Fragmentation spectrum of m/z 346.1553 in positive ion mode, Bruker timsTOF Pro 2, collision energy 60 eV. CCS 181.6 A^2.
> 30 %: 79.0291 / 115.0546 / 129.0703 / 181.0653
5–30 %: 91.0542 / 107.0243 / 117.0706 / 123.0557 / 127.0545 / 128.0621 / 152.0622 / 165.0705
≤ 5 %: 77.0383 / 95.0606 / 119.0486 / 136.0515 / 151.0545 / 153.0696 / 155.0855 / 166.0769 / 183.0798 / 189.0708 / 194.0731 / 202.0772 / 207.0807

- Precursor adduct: [M+H]+
- Molecule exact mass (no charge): 345.1477
- Formula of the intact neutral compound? C21H19N3O2
- Give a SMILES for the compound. O=C(c1cnccn1)N1CCC(c2cccc(Oc3ccccc3)c2)C1
